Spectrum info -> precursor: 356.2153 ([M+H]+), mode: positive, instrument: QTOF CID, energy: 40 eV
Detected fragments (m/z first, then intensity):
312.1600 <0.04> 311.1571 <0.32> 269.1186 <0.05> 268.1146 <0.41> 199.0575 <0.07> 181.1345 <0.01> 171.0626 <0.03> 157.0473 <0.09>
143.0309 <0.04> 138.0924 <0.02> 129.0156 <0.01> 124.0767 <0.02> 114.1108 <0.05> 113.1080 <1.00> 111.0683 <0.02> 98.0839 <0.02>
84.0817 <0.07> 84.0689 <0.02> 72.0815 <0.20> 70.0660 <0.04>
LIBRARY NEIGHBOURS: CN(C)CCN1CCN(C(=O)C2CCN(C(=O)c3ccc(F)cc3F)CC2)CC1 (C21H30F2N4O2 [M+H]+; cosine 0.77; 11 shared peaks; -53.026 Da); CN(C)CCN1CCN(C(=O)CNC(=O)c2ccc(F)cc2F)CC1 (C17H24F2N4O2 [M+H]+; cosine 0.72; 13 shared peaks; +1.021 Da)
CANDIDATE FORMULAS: C18H27F2N3O2 (+2.5 ppm), C11H24F3N9O (+6.8 ppm), C15H31F2N3O2S (-7.0 ppm), C16H26F5N3 (+9.4 ppm), C17H35Cl2NO2 (+10.0 ppm); 33 CHNOPSFCl formulas within 10 ppm
FORMULA: C18H27F2N3O2
PRECURSOR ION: C18H28F2N3O2+
FRAGMENTS: 311.1571 C16H21F2N2O2+; 268.1146 C14H16F2NO2+; 157.0473 C8H7F2O+; 113.1080 C6H13N2+; 72.0815 C4H10N+
SMILES: CN(C)CCN1CCN(C(=O)CCCOc2ccc(F)cc2F)CC1
NAME: 4-(2,4-difluorophenoxy)-1-{4-[2-(dimethylamino)ethyl]piperazin-1-yl}butan-1-one
